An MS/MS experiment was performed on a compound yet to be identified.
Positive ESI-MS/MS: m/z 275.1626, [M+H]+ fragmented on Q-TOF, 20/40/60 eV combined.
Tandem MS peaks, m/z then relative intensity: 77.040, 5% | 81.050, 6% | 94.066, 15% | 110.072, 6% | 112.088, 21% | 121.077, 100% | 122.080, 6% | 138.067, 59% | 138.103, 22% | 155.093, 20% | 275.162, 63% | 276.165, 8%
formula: C13H18N6O
smiles: Cc1cc(NC(=O)NC2CCc3[nH]ncc3C2)nn1C
